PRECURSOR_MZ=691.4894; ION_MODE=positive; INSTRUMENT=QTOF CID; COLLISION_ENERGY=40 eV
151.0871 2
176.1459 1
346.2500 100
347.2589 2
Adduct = [2M+H]+
Neutral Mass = 345.2416
Formula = C20H31N3O2
Fragments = 346.2500 C20H32N3O2+
Smiles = COC1CNC(C(=O)N2CCCN(CCCc3ccccc3)CC2)C1
